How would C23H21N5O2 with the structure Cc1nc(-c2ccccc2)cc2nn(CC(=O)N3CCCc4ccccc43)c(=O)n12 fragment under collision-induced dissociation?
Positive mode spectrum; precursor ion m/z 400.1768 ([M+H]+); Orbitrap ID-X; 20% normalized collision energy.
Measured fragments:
productMz: [146.0961,172.0755,186.1023,212.0818,215.0813,239.0924,267.0875,357.1701,400.1755]
y: [3,18,4,11,17,75,8,9,100]
